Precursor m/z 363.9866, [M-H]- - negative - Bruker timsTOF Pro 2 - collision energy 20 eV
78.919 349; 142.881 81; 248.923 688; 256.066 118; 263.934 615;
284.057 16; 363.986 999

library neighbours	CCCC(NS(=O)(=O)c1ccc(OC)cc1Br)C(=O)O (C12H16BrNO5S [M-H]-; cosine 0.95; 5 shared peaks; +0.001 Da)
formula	C12H16BrNO5S
fragments	263.934 C7H7BrNO3S-, 256.066 C11H14NO4S-, 248.923 C7H6BrO3S-, 78.919 Br-
diagnostic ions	78.919 = bromide
smiles	COc1ccc(S(=O)(=O)NC(C(=O)O)C(C)C)c(Br)c1
name	(2R)-2-(2-bromo-4-methoxybenzenesulfonamido)-3-methylbutanoic acid
